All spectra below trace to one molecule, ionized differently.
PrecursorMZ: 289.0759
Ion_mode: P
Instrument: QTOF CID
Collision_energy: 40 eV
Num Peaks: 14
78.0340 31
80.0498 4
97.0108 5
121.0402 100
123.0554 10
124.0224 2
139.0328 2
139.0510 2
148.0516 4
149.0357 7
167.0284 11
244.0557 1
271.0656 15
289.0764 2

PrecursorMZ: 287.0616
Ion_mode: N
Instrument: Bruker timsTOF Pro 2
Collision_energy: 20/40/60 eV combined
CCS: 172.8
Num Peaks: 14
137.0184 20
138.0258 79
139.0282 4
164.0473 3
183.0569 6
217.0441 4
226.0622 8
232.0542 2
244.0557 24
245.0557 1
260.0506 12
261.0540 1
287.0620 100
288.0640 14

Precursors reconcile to 288.0686 from 289.0759 as [M+H]+; 288.0689 from 287.0616 as [M-H]-.
formula: C13H12N4O2S
fragments: from the [M-H]- precursor, 260.0506 C12H10N3O2S-, 244.0557 C12H10N3OS-, 138.0258 C6H6N2S-, 137.0184 C6H5N2S-
smiles: NC(=O)c1ccc(C(=O)Nc2nc3c(s2)CCC3)nc1
